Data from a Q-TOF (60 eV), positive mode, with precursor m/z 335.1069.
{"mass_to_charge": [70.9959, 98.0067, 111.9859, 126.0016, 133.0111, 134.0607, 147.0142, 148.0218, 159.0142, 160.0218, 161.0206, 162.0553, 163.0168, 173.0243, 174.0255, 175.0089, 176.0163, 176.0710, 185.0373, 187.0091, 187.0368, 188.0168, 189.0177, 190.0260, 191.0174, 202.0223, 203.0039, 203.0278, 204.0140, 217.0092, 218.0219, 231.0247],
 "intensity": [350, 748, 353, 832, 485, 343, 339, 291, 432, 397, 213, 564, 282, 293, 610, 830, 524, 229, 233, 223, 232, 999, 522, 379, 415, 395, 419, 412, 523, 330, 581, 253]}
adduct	[M+H]+
neutral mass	334.0987
formula	C16H18N2O4S
fragments	162.0553 C9H8NO2+; 126.0016 C5H4NOS+; 98.0067 C4H4NS+
smiles	COCc1ncsc1C(=O)N1CC(C)Oc2ccc(OC)cc21
name	6-methoxy-4-[4-(methoxymethyl)-1,3-thiazole-5-carbonyl]-2-methyl-3,4-dihydro-2H-1,4-benzoxazine
